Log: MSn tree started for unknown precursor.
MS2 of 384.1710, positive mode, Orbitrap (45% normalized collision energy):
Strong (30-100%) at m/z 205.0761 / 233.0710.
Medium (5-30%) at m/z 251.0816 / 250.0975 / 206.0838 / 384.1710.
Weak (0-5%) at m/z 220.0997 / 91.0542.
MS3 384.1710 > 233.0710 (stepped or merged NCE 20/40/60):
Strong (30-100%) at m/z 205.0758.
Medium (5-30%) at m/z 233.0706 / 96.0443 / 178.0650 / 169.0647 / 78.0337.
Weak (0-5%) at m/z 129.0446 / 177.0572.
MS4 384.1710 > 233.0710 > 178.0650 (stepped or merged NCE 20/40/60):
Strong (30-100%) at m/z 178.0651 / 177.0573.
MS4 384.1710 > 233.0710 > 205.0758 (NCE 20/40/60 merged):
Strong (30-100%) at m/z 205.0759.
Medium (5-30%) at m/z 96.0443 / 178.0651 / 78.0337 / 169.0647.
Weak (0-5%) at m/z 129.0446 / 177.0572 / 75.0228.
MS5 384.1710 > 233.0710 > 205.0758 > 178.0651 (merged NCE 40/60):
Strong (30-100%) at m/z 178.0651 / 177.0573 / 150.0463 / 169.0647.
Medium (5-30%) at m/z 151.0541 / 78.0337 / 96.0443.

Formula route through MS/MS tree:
C24H22N3O2+ -(C9H13NO)-> C15H9N2O+ -(C2HNO)-> C13H8N+
C24H22N3O2+ -(C9H13NO)-> C15H9N2O+ -(CO)-> C14H9N2+ -(CHN)-> C13H8N+
1. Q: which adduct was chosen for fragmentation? [M+H]+
2. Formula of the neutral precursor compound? C24H21N3O2
3. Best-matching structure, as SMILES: O=C(NC(CO)Cc1ccccc1)c1cc(-c2ccccn2)nc2ccccc12
